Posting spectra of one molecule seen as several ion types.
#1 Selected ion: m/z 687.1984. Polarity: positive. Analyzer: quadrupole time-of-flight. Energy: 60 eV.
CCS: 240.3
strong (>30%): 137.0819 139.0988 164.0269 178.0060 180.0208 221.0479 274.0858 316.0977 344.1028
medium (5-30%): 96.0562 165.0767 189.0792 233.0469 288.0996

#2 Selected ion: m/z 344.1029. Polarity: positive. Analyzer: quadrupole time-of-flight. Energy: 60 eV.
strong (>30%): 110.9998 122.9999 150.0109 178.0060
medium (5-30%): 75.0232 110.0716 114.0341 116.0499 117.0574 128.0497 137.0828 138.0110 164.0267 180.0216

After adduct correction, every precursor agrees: 343.0956 from 687.1984 as [2M+H]+; 343.0956 from 344.1029 as [M+H]+.
1. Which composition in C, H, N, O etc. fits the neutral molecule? C15H14ClN7O
2. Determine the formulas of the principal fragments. from the [2M+H]+ precursor, 344.1028 C15H15ClN7O+, 165.0767 C7H9N4O+, 139.0988 C6H11N4+, 137.0819 C6H9N4+, 96.0562 C4H6N3+
3. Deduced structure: Cc1nnc2n1CCN(C(=O)c1cn(-c3ccccc3Cl)nn1)C2
